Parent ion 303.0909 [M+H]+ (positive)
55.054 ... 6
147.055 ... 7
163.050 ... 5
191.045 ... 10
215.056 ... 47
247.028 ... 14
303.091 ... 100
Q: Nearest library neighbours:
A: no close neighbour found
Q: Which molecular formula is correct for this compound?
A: C14H14N4O2S
Q: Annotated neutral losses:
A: C4H8 (butene) to 247.028
Q: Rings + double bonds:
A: 10
Q: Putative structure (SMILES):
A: CCCCSc1nc(=O)c2nc3ccccc3c(=O)n2[nH]1
Q: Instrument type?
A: Orbitrap ID-X
Q: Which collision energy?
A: 20% (normalized)
